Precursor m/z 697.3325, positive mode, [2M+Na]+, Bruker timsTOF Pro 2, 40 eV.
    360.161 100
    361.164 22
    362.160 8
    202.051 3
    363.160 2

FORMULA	C18H27NO3S
SMILES	CC(NS(=O)(=O)CC1CCOCC1)c1ccc2c(c1)CCCC2
